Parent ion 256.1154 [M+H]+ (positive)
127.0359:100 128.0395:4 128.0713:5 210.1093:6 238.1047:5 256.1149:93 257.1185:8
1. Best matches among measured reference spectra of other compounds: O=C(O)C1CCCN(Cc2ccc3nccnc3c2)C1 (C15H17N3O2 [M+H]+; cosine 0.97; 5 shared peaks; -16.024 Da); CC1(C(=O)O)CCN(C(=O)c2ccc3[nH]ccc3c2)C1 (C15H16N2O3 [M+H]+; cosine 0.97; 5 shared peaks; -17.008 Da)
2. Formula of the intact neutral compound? C13H15F2NO2
3. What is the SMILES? O=C(O)C1CCCN(Cc2ccc(F)cc2F)C1
4. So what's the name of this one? 1-[(2,4-difluorophenyl)methyl]piperidine-3-carboxylic acid
5. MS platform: Bruker timsTOF Pro 2
6. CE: 20 eV
